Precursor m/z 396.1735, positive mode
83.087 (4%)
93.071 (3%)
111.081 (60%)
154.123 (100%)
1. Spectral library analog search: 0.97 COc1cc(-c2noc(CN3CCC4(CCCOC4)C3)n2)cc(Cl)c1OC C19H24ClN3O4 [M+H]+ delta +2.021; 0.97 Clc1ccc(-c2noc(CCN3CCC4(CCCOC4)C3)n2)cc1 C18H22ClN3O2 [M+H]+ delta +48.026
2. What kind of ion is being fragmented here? [M+H]+
3. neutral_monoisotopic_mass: 395.1657
4. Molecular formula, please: C19H23F2N3O4
5. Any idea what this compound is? 2-({3-[4-(difluoromethoxy)-3-methoxyphenyl]-1,2,4-oxadiazol-5-yl}methyl)-7-oxa-2-azaspiro[4.5]decane
6. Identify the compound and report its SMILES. c1cc(-c2noc(CN3CCC4(CCCOC4)C3)n2)cc(OC)c1OC(F)F
7. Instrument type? Bruker timsTOF Pro 2
8. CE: 40 eV
9. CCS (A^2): 202.2
